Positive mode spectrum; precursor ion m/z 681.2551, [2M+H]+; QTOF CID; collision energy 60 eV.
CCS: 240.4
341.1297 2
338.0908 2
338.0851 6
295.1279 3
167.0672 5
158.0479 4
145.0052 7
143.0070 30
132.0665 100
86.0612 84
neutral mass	340.1235
formula	C16H18F2N2O4
smiles	O=C(O)C1CN(C(=O)NC2CC(c3cc(F)cc(F)c3)C2)CCO1
